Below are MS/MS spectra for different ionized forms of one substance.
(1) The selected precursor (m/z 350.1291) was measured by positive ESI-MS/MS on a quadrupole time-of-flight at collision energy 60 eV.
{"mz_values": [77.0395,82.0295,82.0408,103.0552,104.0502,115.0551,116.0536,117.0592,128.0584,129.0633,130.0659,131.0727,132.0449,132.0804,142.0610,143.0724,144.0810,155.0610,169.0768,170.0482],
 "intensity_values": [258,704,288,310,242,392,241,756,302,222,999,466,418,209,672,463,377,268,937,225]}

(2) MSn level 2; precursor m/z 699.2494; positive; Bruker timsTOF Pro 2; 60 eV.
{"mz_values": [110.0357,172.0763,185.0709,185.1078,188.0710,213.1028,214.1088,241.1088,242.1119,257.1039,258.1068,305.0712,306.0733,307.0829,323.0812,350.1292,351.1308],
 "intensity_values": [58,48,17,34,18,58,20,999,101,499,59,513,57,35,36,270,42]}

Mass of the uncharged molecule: 349.1218 from 350.1291 as [M+H]+, 349.1211 from 699.2494 as [2M+H]+.
Formula: C15H19N5O3S
Fragments: from the [2M+H]+ precursor, 241.1088 C13H13N4O+; 110.0357 C4H4N3O+
Name: N,N-dimethyl-1-(1-methyl-1H-1,2,3-triazole-5-carbonyl)-1,2,3,4-tetrahydroquinoline-6-sulfonamide
Smiles: CN(C)S(=O)(=O)c1ccc2c(c1)CCCN2C(=O)c1cnnn1C
